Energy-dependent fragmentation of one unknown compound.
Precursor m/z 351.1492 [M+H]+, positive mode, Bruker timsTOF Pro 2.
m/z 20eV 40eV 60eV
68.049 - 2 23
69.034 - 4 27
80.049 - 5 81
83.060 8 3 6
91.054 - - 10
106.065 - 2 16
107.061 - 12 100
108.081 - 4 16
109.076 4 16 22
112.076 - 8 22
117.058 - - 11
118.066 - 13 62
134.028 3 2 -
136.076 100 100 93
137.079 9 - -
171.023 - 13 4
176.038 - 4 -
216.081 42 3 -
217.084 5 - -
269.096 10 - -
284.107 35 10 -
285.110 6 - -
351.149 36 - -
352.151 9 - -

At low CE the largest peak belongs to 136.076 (C8H10NO+); by high CE, 107.061 (C6H7N2+) is largest.
{"fragments": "284.107 C12H18N3O3S+; 136.076 C8H10NO+; 118.066 C8H8N+; 117.058 C8H7N+; 112.076 C6H10NO+; 109.076 C6H9N2+; 108.081 C7H10N+; 107.061 C6H7N2+", "formula": "C16H22N4O3S", "smiles": "Cn1cc(C2CS(=O)(=O)CCN2C(=O)CCCn2cccc2)cn1"}
